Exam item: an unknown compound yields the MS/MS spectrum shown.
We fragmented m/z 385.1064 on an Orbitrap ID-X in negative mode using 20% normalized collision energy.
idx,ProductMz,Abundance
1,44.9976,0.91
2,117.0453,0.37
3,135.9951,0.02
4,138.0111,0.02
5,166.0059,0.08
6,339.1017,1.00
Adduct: [M+HCOO]-
Formula: C18H17ClN4O
Smiles: O=C(NCc1ccc(Cl)cc1)N1CC(n2cnc3ccccc32)C1
